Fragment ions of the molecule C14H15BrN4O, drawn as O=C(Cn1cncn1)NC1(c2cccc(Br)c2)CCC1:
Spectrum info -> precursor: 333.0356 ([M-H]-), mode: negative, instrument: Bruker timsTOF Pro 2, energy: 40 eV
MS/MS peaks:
68.025 68
68.029 60
78.919 41
80.026 14
82.042 46
108.021 46
124.052 100
305.008 20
305.013 10
Ion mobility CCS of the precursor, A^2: 170.0
